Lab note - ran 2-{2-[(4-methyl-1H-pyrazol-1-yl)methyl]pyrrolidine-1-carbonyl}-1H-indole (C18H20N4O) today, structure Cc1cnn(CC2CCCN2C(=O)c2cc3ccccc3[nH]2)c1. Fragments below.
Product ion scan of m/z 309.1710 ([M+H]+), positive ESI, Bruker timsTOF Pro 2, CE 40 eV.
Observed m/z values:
30-100%: m/z 84.0813 [C5H10N+] 144.0448 [C9H6NO+] 227.1185 [C14H15N2O+]
5-30%: m/z 116.0502 [C8H6N+]
0-5%: m/z 89.0395 130.0658 [C9H8N+] 166.1349 [C9H16N3+] 192.1139 [C10H14N3O+]
Ion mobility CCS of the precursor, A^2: 175.5
